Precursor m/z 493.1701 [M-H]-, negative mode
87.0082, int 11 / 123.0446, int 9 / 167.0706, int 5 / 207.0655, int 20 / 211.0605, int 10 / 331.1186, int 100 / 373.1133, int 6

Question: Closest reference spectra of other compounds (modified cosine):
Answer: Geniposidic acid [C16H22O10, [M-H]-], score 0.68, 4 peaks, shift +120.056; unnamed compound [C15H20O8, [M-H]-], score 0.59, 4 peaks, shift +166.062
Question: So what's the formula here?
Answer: C24H30O11
Question: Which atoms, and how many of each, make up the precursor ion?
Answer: C24H29O11-
Question: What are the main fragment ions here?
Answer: 331.1186 C18H19O6-; 207.0655 C11H11O4-; 87.0082 C3H3O3-
Question: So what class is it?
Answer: Prenol lipids
Question: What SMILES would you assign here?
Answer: CC1C(=O)CC2C(C(=O)OCCc3ccc(O)cc3)=COC(OC3OC(CO)C(O)C(O)C3O)C12
Question: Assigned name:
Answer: Syringopicroside
Question: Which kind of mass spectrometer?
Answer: Orbitrap ID-X
Question: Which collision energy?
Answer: NCE 30%
